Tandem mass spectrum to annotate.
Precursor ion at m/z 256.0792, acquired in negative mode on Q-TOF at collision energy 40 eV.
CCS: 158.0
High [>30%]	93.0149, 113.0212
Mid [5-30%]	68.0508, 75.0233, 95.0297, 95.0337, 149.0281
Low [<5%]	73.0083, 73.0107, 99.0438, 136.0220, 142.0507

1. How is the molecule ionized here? [M-H]-
2. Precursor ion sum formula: C12H12F2NO3-
3. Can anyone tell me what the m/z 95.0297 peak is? C6H4F-
4. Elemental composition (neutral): C12H13F2NO3
5. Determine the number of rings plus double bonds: 6
6. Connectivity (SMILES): CC(C)C(NC(=O)c1c(F)cccc1F)C(=O)O
7. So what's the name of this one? (2S)-2-[(2,6-difluorophenyl)formamido]-3-methylbutanoic acid
